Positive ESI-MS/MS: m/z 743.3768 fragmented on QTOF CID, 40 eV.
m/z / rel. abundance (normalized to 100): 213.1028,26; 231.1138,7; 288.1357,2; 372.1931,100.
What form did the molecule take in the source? [2M+H]+
Empirical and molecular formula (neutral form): C20H25N3O4
Deduced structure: Cc1cc(C)n(Cc2cccc(C(=O)N(CC(=O)O)C3CCOCC3)c2)n1
